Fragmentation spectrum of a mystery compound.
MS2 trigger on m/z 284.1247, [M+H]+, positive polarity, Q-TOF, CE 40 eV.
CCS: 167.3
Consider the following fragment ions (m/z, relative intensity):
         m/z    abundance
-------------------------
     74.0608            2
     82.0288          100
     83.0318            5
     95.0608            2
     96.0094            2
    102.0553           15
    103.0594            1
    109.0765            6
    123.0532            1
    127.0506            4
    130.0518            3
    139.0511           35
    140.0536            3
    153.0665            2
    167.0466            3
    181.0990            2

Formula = C12H17N3O5
Smiles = CCOC(=O)CN(C)C(=O)Cn1ccc(=O)n(C)c1=O
Name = ethyl 2-[N-methyl-2-(3-methyl-2,4-dioxo-1,2,3,4-tetrahydropyrimidin-1-yl)acetamido]acetate
